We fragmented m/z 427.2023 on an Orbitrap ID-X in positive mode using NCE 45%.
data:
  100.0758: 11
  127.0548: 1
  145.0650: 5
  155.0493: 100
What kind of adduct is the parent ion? [M+H]+
Formula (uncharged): C27H26N2O3
Structure, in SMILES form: c1cc(C(=O)c2c(C)n3c4c(cccc24)OCC3CN2CCOCC2)c2ccccc2c1
